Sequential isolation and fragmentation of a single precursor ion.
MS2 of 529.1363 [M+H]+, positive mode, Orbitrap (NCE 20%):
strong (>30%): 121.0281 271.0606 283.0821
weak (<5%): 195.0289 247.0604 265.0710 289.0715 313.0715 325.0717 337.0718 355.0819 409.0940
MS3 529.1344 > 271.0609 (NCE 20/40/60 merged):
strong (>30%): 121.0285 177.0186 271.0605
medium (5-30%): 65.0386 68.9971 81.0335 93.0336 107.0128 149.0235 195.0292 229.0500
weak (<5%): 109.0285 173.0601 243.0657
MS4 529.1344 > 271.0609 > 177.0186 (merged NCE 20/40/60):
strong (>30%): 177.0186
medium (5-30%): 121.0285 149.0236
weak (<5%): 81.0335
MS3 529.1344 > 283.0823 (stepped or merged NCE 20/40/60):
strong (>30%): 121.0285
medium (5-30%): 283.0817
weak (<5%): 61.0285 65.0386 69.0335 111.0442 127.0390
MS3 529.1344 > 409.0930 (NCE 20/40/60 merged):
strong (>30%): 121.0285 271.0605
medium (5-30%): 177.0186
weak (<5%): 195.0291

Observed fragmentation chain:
C26H25O12+ -(C11H14O7)-> C15H11O5+ -(C6H6O)-> C9H5O4+
C26H25O12+ -(C13H10O5)-> C13H15O7+
C26H25O12+ -(C4H8O4)-> C22H17O8+
Formula: C26H24O12
Class: Organic oxygen compounds > Organooxygen compounds > Carbohydrates and carbohydrate conjugates
Smiles: O=C(OC1C(c2c(O)cc(O)c(C(=O)c3ccc(O)cc3)c2O)OC(CO)C(O)C1O)c1ccc(O)cc1
Name: 3-[2-O-(4-Hydroxybenzoyl)-beta-D-glucopyranosyl]-2,4,4',6-tetrahydroxybenzophenone
